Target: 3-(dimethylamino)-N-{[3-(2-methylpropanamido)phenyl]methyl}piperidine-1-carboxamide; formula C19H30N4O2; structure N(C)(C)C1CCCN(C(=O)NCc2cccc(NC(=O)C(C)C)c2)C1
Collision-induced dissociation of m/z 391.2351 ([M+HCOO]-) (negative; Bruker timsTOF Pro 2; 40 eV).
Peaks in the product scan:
# Small peaks [<5%]
218.098
# Mid-size peaks [5-30%]
345.231 [C19H29N4O2-],147.055 [C8H7N2O-]
# Big peaks [>30%]
217.099 [C12H13N2O2-]
Collision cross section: 199.3
